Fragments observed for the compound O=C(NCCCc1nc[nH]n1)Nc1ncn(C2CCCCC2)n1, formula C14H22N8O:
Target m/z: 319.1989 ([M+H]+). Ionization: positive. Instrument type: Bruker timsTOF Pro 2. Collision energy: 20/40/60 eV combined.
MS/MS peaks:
tall (> 30 %):
193.1091 [C9H13N4O+], 167.1297 [C8H15N4+], 127.0981 [C5H11N4+], 111.0306 [C3H3N4O+], 110.0717 [C5H8N3+]
medium (5–30 %):
319.1997 [C14H23N8O+], 85.0511 [C2H5N4+]
short (≤ 5 %):
153.0778 [C6H9N4O+], 83.0858 [C6H11+], 82.0403 [C3H4N3+]
CCS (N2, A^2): 185.7
